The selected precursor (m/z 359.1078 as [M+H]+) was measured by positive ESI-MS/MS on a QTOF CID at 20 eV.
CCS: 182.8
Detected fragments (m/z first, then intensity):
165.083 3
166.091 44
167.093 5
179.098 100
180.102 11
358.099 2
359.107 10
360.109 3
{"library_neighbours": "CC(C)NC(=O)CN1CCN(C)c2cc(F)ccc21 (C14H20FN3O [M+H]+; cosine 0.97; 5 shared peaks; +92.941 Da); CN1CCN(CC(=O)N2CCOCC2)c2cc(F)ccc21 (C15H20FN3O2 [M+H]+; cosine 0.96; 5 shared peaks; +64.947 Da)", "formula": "C18H16ClFN4O", "fragments": "179.098 C10H12FN2+, 166.091 C9H11FN2+, 165.083 C9H10FN2+", "rdbe": "12", "smiles": "CN1CCN(Cc2nnc(-c3ccccc3Cl)o2)c2ccc(F)cc21"}
